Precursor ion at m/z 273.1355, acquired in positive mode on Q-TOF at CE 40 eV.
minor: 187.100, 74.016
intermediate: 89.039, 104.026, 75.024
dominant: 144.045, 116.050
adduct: [M+H]+
formula: C14H16N4O2
smiles: O=C(c1ccc(-n2ccnn2)cc1)N1CCCC1CO
